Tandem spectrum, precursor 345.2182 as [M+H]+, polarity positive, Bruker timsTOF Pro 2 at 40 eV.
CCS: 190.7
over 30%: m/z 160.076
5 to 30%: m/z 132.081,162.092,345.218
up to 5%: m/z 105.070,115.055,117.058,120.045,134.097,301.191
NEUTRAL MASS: 344.2100
CANDIDATE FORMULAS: C10H29FN8O2S (-2.6 ppm), C20H28N2O3 (+2.7 ppm), C20H28F4 (-5.2 ppm); 27 CHNOPSFCl formulas within 10 ppm
FORMULA: C20H28N2O3
FRAGMENTS: 162.092 C10H12NO+; 160.076 C10H10NO+; 132.081 C9H10N+; 117.058 C8H7N+
SMILES: Cc1nc(C2CC2)ccc1C(=O)N1CC(C)OC2(CCOC(C)C2)C1
NAME: 4-(6-cyclopropyl-2-methylpyridine-3-carbonyl)-2,8-dimethyl-1,9-dioxa-4-azaspiro[5.5]undecane
